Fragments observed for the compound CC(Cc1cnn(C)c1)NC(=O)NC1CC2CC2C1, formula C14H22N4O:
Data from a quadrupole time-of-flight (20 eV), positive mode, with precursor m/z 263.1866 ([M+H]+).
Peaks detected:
M/Z	RA (%)
123.0919	100
140.1186	22
166.0980	21
95.0606	7
263.1869	7
98.0969	6
81.0700	6
183.1251	4
CCS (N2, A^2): 167.1
